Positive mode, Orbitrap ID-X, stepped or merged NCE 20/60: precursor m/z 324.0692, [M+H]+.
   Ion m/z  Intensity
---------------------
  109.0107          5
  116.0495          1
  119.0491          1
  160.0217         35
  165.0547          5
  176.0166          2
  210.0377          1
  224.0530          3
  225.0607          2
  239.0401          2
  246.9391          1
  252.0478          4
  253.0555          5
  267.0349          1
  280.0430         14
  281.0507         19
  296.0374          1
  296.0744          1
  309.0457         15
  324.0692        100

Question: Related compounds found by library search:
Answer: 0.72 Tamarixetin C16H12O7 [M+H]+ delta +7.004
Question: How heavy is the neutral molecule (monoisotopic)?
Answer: 323.0616
Question: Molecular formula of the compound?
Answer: C18H13NO3S
Question: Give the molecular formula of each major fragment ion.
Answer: 309.0457 C17H11NO3S+; 281.0507 C16H11NO2S+; 280.0430 C16H10NO2S+; 252.0478 C15H10NOS+
Question: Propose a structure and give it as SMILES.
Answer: CCc1cc2c(=O)c(-c3nc4ccccc4s3)coc2cc1O
